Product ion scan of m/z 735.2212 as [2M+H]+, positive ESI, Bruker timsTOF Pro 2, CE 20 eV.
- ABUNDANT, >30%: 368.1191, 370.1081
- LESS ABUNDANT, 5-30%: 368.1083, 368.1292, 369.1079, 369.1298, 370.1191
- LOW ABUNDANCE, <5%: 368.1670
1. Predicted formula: C20H18ClN3O2
